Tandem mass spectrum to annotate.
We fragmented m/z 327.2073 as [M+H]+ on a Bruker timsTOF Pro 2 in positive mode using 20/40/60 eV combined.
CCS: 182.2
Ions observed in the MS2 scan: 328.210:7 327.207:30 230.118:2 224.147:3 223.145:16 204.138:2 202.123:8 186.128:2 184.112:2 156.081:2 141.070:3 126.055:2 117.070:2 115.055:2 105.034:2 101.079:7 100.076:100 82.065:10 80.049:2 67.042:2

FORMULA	C20H26N2O2
GROUPS	urea, benzene ring, piperidine
SMILES	O=C(NCC1=CCCC1)N1CCCC2OC(c3ccccc3)CC21
